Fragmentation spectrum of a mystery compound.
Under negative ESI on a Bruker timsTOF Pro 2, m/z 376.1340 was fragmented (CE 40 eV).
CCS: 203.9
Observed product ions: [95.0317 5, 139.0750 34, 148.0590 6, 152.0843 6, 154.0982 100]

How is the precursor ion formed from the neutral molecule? [M-H]-
State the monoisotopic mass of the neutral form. 377.1409
Proposed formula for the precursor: C18H22N3O4S-
What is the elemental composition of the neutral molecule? C18H23N3O4S
Determine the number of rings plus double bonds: 9
Functional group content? amide, sulfonamide, benzene ring, piperidine
Translate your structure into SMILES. CCS(=O)(=O)N1CCC(C(=O)NCc2cc(-c3ccccc3)no2)CC1
